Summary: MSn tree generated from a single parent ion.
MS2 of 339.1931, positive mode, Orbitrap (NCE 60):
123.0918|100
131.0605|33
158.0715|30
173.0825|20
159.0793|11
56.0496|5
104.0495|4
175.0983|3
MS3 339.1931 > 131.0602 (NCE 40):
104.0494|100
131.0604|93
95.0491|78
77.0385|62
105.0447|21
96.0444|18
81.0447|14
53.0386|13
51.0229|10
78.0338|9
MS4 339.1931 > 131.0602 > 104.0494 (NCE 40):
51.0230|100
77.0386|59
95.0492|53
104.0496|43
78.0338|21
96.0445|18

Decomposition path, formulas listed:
C18H23N6O+ -(C10H16N4O)-> C8H7N2+ -(CHN)-> C7H6N+
Adduct	[M+H]+
Formula	C18H22N6O
Smiles	Cc1nn(C)c(C)c1CCC(=O)NCc1ccc(-n2ccnc2)nc1
